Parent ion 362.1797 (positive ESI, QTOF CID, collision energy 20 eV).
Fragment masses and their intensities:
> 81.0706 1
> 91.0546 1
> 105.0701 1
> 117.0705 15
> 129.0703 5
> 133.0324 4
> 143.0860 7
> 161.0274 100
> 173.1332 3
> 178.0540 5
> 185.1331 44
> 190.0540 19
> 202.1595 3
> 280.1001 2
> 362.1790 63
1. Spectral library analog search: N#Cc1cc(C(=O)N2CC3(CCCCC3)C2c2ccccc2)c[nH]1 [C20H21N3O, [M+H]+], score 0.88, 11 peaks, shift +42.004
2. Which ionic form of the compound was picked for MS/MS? [M+H]+
3. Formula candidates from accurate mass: C15H30F3NOS2 (+0.9 ppm), C14H29F2NO5S (-2.8 ppm), C20H27NO3S (+3.5 ppm), C12H23N7O6 (+4.0 ppm), C13H24FN7O2S (+7.8 ppm); 52 CHNOPSFCl formulas within 10 ppm
4. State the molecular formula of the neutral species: C20H27NO3S
5. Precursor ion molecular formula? C20H28NO3S+
6. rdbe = 8
7. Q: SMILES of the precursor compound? O=C(C1CCS(=O)(=O)CC1)N1CC2(CCCCC2)C1c1ccccc1
